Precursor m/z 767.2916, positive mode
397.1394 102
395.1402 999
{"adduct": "[2M+Na]+", "neutral_mass": "372.1508", "formula": "C20H24N2O3S", "instrument": "Bruker timsTOF Pro 2", "collision_energy": "60 eV", "ccs": "264.1"}
